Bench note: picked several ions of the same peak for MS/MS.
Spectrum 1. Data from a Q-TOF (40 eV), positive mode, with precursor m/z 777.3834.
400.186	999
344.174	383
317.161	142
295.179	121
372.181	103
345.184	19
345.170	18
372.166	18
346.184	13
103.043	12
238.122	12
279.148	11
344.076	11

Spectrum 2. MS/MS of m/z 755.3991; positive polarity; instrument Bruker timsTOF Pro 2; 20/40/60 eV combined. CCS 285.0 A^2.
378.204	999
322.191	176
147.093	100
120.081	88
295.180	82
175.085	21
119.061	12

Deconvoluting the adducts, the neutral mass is 377.1971 from 777.3834 as [2M+Na]+, 377.1959 from 755.3991 as [2M+H]+.
Question: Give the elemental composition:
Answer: C20H23N7O
Question: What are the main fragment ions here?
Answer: from the [2M+H]+ precursor, 378.204 C20H24N7O+; 147.093 C9H11N2+; 120.081 C8H10N+
Question: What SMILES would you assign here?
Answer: Cc1cccc2c1N(C(=O)C1CCN(c3ccc4nnnn4n3)CC1)CCC2
